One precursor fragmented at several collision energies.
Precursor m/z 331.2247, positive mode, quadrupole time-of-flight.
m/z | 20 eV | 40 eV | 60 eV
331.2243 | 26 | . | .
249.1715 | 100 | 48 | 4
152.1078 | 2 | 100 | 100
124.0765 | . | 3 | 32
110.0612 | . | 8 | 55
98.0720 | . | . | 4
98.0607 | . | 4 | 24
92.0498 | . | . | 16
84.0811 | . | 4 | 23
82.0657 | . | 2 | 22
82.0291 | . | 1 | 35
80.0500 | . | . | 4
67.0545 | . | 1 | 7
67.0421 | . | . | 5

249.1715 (C13H21N4O+) rules the low-energy spectrum, and 152.1078 (C9H14NO+) rules the high-energy one.
- State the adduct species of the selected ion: [M+H]+
- Fragment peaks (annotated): 249.1715 C13H21N4O+; 152.1078 C9H14NO+; 124.0765 C7H10NO+; 110.0612 C6H8NO+; 98.0607 C5H8NO+; 92.0498 C6H6N+; 84.0811 C5H10N+; 82.0657 C5H8N+
- Elemental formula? C17H26N6O
- Tentative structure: Cc1nc(C)n(C2CCCN(C(=O)CCCn3ccnc3C)C2)n1
- Library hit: 1-[3-(3,5-dimethyl-1H-1,2,4-triazol-1-yl)piperidin-1-yl]-4-(2-methyl-1H-imidazol-1-yl)butan-1-one
